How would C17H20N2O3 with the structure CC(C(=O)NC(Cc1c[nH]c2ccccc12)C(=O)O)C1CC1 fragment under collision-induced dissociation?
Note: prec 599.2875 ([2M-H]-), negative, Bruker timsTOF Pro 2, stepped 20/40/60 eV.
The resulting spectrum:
152.071 (0.03) (C8H10NO2-)
170.082 (0.09) (C8H12NO3-)
203.082 (0.05) (C11H11N2O2-)
299.140 (1.00) (C17H19N2O3-)
